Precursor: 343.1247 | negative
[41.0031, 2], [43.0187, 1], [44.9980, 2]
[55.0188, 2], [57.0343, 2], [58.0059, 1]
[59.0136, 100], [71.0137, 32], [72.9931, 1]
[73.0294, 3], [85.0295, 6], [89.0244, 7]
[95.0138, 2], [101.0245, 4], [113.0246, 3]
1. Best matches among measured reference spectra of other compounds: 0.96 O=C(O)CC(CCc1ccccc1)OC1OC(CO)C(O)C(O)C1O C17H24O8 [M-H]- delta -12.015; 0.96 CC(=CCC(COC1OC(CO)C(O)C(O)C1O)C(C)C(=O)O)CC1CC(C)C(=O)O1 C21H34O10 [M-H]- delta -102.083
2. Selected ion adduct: [M-H]-
3. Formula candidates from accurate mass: C12H24O11 (+0.3 ppm), C25H16N2 (+1.8 ppm), C9H25ClN8S2 (-3.6 ppm), C13H25FO7S (+4.3 ppm); 35 CHNOPSFCl formulas within 5 ppm
4. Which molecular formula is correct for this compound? C12H24O11
5. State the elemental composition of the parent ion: C12H23O11-
6. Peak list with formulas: 101.0245 C4H5O3-; 89.0244 C3H5O3-; 85.0295 C4H5O2-; 71.0137 C3H3O2-; 59.0136 C2H3O2-
7. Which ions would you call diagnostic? 113.0246 = hexuronic-acid or hexose ring fragment, 59.0136 = acetate or sugar cross-ring ion
8. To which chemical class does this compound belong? Fatty acyl glycosides
9. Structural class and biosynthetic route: Carbohydrates / Saccharides
10. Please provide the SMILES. OCC(O)C(O)C(OC1OC(CO)C(O)C(O)C1O)C(O)CO
11. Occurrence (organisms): Helianthus annuus
12. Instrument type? Orbitrap ID-X
13. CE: 60% (normalized)
